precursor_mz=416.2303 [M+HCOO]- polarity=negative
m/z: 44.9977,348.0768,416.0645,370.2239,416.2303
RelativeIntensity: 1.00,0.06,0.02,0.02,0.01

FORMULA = C20H29N5O2
PRECURSOR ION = C21H30N5O4-
SMILES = CC(=O)NCC1CN(C(=O)c2ccn(C(C)C)c2C)CC1c1cncn1C
INSTRUMENT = Orbitrap ID-X
COLLISION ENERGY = NCE 15
